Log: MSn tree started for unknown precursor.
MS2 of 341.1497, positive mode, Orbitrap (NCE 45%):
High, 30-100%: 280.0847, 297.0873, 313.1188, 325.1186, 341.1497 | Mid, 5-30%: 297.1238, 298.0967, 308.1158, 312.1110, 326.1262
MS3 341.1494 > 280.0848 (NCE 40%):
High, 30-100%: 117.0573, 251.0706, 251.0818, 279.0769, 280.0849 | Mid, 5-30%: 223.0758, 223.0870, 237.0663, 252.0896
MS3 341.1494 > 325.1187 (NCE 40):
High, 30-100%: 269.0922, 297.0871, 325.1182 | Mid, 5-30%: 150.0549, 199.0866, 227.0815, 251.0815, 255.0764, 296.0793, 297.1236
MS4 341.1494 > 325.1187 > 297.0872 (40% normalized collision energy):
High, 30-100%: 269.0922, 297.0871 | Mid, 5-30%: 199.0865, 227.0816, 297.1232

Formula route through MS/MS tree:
C19H21N2O4+ -(C3H9O)-> C16H12N2O3+
C19H21N2O4+ -(CH4)-> C18H17N2O4+ -(C2H4)-> C16H13N2O4+
- PRECURSOR_TYPE: [M+H]+
- Best-fit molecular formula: C19H20N2O4
- Inferred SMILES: CCOc1ccc(-c2[nH]ncc2-c2ccc(OC)c(OC)c2)c(O)c1
